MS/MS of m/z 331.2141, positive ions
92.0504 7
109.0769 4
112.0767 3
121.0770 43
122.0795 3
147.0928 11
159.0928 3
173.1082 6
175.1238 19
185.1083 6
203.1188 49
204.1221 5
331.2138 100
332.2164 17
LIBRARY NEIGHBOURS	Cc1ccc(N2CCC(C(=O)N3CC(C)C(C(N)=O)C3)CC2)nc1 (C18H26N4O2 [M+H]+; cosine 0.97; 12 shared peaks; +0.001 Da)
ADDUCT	[M+H]+
NEUTRAL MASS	330.2056
FORMULA	C18H26N4O2
SMILES	Cc1ccc(N2CCC(C(=O)NCCNC(=O)C3CC3)CC2)nc1
INSTRUMENT	Bruker timsTOF Pro 2
COLLISION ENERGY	stepped 20/40/60 eV
CCS	175.6
